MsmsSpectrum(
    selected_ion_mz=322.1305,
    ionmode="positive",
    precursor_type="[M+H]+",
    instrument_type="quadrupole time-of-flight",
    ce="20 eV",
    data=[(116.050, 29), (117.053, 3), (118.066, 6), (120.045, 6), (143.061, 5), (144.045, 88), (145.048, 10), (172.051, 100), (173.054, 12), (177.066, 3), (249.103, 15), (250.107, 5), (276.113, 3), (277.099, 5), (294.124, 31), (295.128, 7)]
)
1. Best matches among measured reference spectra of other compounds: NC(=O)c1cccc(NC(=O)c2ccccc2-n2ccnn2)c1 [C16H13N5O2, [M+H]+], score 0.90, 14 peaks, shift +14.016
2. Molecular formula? C17H15N5O2
3. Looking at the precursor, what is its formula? C17H16N5O2+
4. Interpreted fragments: 172.051 C9H6N3O+; 144.045 C9H6NO+; 116.050 C8H6N+
5. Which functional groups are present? amide, benzene ring
6. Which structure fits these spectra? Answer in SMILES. NC(=O)Cc1ccc(NC(=O)c2ccccc2-n2ccnn2)cc1
7. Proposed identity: N-[4-(carbamoylmethyl)phenyl]-2-(1H-1,2,3-triazol-1-yl)benzamide
